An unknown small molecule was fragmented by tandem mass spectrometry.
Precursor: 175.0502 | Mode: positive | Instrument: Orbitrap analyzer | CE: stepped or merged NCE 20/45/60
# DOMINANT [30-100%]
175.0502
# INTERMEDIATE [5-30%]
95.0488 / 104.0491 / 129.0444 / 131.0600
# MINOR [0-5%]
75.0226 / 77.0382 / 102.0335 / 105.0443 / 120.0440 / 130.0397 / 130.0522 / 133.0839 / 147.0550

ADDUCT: [M+H]+
FRAGMENTS: 147.0550 C8H7N2O+; 131.0600 C8H7N2+; 129.0444 C8H5N2+
FORMULA: C9H6N2O2
GROUPS: carboxylic acid, benzene ring
SMILES: O=C(O)c1ccc2nccnc2c1
NAME: Quinoxaline-6-carboxylic acid
